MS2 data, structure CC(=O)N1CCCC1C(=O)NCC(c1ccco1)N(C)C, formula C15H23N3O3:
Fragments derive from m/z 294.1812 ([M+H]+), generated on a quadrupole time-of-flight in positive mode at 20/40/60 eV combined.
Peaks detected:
70.066 (999, C4H8N+), 110.061 (43, C6H8NO+), 112.076 (850, C6H10NO+), 140.071 (879, C7H10NO2+), 249.124 (245, C13H17N2O3+), 294.182 (124, C15H24N3O3+)
Ion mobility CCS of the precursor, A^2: 163.2
